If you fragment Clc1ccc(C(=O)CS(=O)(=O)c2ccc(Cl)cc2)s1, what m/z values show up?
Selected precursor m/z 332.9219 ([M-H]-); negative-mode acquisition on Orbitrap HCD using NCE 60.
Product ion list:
60.975:10 80.980:23 116.957:29 126.995:16 166.990:32 188.978:14 197.955:14 214.958:100
